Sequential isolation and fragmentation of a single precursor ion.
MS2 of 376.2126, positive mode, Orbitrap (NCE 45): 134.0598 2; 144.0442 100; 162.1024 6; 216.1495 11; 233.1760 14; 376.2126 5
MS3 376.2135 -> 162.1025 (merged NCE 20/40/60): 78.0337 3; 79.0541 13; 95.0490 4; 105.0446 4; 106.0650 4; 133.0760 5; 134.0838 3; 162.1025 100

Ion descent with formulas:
C22H26N5O+ -(C13H14N2O)-> C9H12N3+
- Precursor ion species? [M+H]+
- Give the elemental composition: C22H25N5O
- SMILES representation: O=C(NC1CCN(c2cc3c(nn2)CCCC3)CC1)c1cccc2[nH]ccc12
